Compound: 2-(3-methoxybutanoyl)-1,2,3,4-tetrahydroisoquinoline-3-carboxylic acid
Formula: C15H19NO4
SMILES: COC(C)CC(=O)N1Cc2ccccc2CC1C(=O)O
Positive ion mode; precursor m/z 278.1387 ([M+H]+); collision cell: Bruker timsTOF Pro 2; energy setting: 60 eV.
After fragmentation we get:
m/z:132.0812; ab:47; ann:C9H10N+ | m/z:130.0655; ab:100; ann:C9H8N+ | m/z:117.0575; ab:26; ann:C8H7N+ | m/z:115.0542; ab:18; ann:C9H7+ | m/z:105.0699; ab:16; ann:C8H9+ | m/z:103.0540; ab:9; ann:C8H7+ | m/z:91.0539; ab:5; ann:C7H7+ | m/z:79.0543; ab:3; ann:C6H7+
CCS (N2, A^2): 160.2
